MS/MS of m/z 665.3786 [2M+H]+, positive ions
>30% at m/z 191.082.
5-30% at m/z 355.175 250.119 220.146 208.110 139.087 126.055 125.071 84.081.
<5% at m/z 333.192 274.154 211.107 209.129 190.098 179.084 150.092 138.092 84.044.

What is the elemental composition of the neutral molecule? C17H24N4O3
Fragment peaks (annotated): 333.192 C17H25N4O3+, 220.146 C12H18N3O+, 208.110 C10H14N3O2+, 191.082 C10H11N2O2+, 139.087 C7H11N2O+, 126.055 C6H8NO2+, 125.071 C6H9N2O+, 84.081 C5H10N+
Motif-indicating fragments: 84.081 = tetrahydropyridinium (piperidine type)
Canonical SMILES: CC(=O)N1CC(C(=O)N2CCCCC2c2nnc(C3CCC3)o2)C1
Which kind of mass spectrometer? Bruker timsTOF Pro 2
Which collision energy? 60 eV
CCS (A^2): 250.0
